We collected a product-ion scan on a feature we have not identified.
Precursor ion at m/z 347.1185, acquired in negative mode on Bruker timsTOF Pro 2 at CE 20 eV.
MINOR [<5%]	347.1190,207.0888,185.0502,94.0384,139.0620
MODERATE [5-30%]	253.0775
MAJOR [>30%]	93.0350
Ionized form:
[M-H]-
Suggest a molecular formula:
C16H20N4O3S
Output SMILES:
CSc1nn(C)c(NC(=O)CCCOc2ccccc2)c1C(N)=O
Compound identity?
1-methyl-3-(methylsulfanyl)-5-(4-phenoxybutanamido)-1H-pyrazole-4-carboxamide
